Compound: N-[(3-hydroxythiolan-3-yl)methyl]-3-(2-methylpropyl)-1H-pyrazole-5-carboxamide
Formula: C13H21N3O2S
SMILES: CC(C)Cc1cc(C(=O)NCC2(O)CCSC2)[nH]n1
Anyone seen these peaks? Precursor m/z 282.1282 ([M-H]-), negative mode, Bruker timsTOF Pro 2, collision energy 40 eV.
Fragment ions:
# Intense [30-100%]
123.093
# Moderate [5-30%]
81.047, 82.030, 107.061, 110.026, 148.087, 165.104, 166.099, 178.099, 180.114, 192.114, 205.086, 220.109, 234.125
# Faint [0-5%]
80.038, 101.008, 202.100, 216.114, 230.130
